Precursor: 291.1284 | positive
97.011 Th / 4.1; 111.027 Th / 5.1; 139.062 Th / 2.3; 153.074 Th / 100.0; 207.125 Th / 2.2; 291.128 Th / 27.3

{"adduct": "[M+H]+", "formula": "C14H18N4OS", "fragments": "153.074 C9H13S+; 97.011 C5H5S+", "smiles": "CC(C)(C)C(NC(=O)c1cncnc1N)c1cccs1", "instrument": "Bruker timsTOF Pro 2", "collision_energy": "20 eV", "ccs": "171.7"}
